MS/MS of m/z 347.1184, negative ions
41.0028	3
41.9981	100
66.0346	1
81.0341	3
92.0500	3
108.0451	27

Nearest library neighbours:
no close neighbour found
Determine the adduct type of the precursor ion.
[M-H]-
MONOISOTOPIC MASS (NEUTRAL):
348.1256
Which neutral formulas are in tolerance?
C15H28Cl2F2S (0.0 ppm), C10H19F3N4O6 (0.0 ppm), C16H20N4O3S (+0.2 ppm); 44 CHNOPSFCl formulas within 5 ppm
State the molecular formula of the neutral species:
C16H20N4O3S
Assign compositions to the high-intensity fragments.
41.9981 CNO-; 41.0028 C2HO-
List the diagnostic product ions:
41.9981 = cyanate
Which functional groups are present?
urea; thiophene; pyrimidine
What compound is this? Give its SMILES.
CC(Cc1ccsc1)NC(=O)NCc1cn(C2CC2)c(=O)[nH]c1=O
Instrument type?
Orbitrap ID-X
Energy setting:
NCE 60
